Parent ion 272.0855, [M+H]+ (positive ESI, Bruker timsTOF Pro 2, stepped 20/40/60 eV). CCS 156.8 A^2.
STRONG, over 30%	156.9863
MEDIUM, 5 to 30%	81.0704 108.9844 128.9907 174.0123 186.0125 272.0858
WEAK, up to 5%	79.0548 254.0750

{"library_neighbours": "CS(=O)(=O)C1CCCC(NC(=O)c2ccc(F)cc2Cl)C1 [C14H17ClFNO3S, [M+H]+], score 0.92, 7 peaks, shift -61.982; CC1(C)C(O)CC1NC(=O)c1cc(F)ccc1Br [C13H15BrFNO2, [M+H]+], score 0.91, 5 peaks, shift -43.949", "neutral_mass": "271.0775", "candidate_formulas": "C13H15ClFNO2 (+2.5 ppm), C16H14ClNO (+6.8 ppm), C7H10FN9S (+6.8 ppm), C7H18N3O4PS (+9.8 ppm); 29 CHNOPSFCl formulas within 10 ppm", "formula": "C13H15ClFNO2", "precursor_ion": "C13H16ClFNO2+", "fragments": "186.0125 C8H6ClFNO+; 174.0123 C7H6ClFNO+; 156.9863 C7H3ClFO+; 128.9907 C6H3ClF+; 108.9844 C6H2Cl+", "name": "4-chloro-2-fluoro-N-[2-(oxolan-2-yl)ethyl]benzamide", "smiles": "O=C(NCCC1CCCO1)c1ccc(Cl)cc1F"}
